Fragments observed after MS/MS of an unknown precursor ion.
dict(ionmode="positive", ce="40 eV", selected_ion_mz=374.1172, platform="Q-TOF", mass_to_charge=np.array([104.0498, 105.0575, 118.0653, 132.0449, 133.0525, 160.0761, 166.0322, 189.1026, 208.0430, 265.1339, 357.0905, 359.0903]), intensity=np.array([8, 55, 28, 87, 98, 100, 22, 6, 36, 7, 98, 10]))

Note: [M+H]+ assumed; M = 374.1172 - 1.0073 = 373.1099 Da.
Within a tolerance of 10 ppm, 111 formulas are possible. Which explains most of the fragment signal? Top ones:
C16H13F2N7O2 +0.1 ppm, 93%
C18H19N3O4S +0.8 ppm, 98%
C16H21F2N3OS2 +1.4 ppm, 90%
C13H20ClN7O2S +3.1 ppm, 97%
C19H12FN7O +3.2 ppm, 93%
Going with C18H19N3O4S here - most fragments fit it, +0.8 ppm off, RDBE 11.
Explaining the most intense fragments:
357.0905 C18H17N2O4S+, loss of ammonia (H3N)
208.0430 C10H10NO2S+, loss of C8H10N2O2
166.0322 C8H8NOS+, loss of C10H12N2O3
160.0761 C10H10NO+, loss of C8H10N2O3S
133.0525 C8H7NO+, loss of C10H13N2O3S
132.0449 C8H6NO+, loss of C10H14N2O3S
118.0653 C8H8N+, loss of C10H12N2O4S
105.0575 C7H7N+, loss of C11H13N2O4S
104.0498 C7H6N+, loss of C11H14N2O4S
Fragmentation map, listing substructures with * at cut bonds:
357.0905 *C(=O)c1ccc(N(C)S(=O)(=O)c2ccc3c(c2)N(C(C)=O)CC3)cc1
160.0761 *c1ccc2c(c1)N(C(C)=O)CC2
133.0525 *C(=O)c1ccc(N(*)C)cc1
132.0449 *C(=O)c1ccc(N(*)C)cc1
The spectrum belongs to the C18H19N3O4S compound CC(=O)N1CCc2ccc(S(=O)(=O)N(C)c3ccc(C(N)=O)cc3)cc21.
